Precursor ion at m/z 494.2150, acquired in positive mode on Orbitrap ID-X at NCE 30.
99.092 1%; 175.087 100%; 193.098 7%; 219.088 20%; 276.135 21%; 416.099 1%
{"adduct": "[M+H]+", "formula": "C24H27N7O5", "fragments": "276.135 C14H18N3O3+; 219.088 C10H11N4O2+; 175.087 C10H11N2O+", "groups": "lactam, aldehyde, methoxy, nitrile, urea, pyridine, morpholine", "smiles": "C(=O)(Nc1cc(NCCOC)c(C#N)cn1)N1CCCc2cc(CN3CCOCC3=O)c(C=O)nc21", "name": "FGFR4-IN-1"}
